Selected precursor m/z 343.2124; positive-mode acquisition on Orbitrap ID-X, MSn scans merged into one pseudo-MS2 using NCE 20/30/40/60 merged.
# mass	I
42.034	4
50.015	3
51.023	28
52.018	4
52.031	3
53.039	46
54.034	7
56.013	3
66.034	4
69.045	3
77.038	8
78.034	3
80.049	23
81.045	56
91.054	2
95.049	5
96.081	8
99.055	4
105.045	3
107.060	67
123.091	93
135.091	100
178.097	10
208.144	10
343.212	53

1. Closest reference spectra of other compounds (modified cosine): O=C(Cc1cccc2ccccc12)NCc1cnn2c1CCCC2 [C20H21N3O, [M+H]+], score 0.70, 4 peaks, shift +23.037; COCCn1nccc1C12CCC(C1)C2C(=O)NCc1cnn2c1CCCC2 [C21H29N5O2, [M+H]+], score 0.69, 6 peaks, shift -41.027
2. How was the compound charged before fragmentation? [M+H]+
3. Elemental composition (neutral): C19H26N4O2
4. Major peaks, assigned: 178.097 C9H12N3O+; 135.091 C8H11N2+; 123.091 C7H11N2+; 107.060 C6H7N2+; 81.045 C4H5N2+; 80.049 C5H6N+; 77.038 C6H5+; 53.039 C4H5+
5. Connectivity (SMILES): c12c(CNC(=O)Nc3ccc(OCCCC)cc3)cnn1CCCC2
